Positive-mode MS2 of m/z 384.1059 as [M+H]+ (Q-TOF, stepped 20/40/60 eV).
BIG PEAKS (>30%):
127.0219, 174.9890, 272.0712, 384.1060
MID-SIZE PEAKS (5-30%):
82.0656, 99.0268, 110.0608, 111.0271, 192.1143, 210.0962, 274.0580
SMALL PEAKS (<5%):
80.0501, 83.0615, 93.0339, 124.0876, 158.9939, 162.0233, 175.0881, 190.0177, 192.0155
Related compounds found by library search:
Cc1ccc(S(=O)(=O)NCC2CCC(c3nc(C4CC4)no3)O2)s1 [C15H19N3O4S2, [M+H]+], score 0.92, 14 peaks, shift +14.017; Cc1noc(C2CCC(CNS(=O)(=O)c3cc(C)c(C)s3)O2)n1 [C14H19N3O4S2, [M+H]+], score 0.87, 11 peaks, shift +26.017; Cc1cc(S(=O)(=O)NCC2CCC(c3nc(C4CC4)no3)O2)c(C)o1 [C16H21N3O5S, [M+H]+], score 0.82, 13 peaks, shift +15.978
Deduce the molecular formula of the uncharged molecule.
C16H21N3O4S2
Double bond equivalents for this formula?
8
Contained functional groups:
sulfonamide; thiophene
Identify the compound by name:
N-{[(2R,5S)-5-(3-cyclopropyl-1,2,4-oxadiazol-5-yl)oxolan-2-yl]methyl}-4,5-dimethylthiophene-2-sulfonamide
Please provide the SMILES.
c1(C2CCC(CNS(=O)(=O)c3cc(C)c(C)s3)O2)nc(C2CC2)no1
